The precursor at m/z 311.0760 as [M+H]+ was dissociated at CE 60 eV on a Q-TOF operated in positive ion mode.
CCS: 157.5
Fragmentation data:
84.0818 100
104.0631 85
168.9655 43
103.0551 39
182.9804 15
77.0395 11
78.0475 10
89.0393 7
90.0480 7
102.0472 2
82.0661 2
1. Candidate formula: C14H19BrN2O
2. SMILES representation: NC1CCCN(C(=O)CCc2ccccc2Br)C1
